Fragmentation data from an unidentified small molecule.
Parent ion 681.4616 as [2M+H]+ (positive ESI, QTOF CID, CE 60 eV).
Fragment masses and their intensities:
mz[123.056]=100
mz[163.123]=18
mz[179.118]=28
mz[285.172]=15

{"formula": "C20H28N4O", "smiles": "CCc1c(C(=O)N2CCC(Nc3ccccc3)C2)cnn1C(C)(C)C"}
